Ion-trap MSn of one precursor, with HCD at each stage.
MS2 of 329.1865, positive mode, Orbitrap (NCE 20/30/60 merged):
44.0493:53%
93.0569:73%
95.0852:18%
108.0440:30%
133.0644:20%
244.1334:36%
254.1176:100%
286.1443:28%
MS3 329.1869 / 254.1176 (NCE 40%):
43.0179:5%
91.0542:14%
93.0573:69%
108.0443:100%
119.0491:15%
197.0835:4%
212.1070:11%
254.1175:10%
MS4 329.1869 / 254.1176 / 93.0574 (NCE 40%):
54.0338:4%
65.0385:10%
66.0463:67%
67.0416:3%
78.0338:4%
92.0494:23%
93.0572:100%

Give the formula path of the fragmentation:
C19H25N2O3+, minus C3H9NO gives C16H16NO2+, minus C10H9O2 gives C6H7N+
Q: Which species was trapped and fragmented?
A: [M+H]+
Q: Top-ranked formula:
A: C19H24N2O3
Q: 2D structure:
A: COCCc1ccc(Oc2ccc(NC(=O)CC(C)N)cc2)cc1
